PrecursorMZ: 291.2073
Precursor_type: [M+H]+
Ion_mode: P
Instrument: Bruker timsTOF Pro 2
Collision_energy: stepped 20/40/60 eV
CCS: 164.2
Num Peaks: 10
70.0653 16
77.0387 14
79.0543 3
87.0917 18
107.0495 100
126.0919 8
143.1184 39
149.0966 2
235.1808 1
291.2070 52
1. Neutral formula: C17H26N2O2
2. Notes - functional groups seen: amide; phenol; secondary amine; benzene ring; pyrrolidine
3. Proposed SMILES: CCC(=O)N1CCC(NC(C)CCc2ccc(O)cc2)C1
